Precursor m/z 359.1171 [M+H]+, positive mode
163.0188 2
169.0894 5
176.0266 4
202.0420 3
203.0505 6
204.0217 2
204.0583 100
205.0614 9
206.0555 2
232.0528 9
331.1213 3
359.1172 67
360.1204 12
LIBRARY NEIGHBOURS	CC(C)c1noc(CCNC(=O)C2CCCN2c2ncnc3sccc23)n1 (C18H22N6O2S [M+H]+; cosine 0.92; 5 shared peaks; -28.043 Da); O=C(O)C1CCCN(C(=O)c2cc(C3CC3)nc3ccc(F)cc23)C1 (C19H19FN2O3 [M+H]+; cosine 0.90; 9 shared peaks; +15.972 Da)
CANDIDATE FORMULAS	C19H19ClN2O3 (+3.9 ppm), C15H25Cl2FO4 (-4.4 ppm), C11H23ClN4O5S (+5.7 ppm), C10H18F3N6O3P (-8.9 ppm), C9H20Cl2F4N6 (+9.9 ppm); 100 CHNOPSFCl formulas within 10 ppm
FORMULA	C19H19ClN2O3
GROUPS	carboxylic acid, amide, benzene ring, pyridine, piperidine, aryl chloride
SMILES	O=C(O)C1CCN(C(=O)c2cc(C3CC3)nc3ccc(Cl)cc23)CC1
INSTRUMENT	Bruker timsTOF Pro 2
COLLISION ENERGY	40 eV
CCS	187.4
